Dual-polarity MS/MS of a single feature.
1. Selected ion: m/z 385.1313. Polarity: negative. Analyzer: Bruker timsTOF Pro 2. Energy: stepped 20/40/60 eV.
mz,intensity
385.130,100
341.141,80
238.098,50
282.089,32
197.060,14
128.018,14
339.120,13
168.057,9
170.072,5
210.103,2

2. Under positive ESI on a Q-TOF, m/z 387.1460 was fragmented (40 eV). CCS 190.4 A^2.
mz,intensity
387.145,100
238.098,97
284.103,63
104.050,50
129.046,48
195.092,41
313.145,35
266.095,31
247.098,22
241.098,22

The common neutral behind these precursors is 386.1386 from 385.1313 as [M-H]-; 386.1387 from 387.1460 as [M+H]+.
Predicted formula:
C22H18N4O3
Determine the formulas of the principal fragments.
from the [M-H]- precursor, 341.141 C21H17N4O-
2D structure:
O=C(O)C1CCC(c2nc3ccccc3c3nc(=O)c(-c4ccccc4)nn23)C1
So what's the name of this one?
3-{2-oxo-3-phenyl-2H-[1,2,4]triazino[2,3-c]quinazolin-6-yl}cyclopentane-1-carboxylic acid
